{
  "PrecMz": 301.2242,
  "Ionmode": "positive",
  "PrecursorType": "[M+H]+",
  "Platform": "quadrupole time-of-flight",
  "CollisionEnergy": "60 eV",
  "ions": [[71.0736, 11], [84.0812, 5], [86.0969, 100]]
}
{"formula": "C14H28N4O3", "groups": "amide, tertiary amine, morpholine", "smiles": "C(C)C(C(=O)N1CCOC(CN(C)CC(N)=O)C1)N(C)C"}
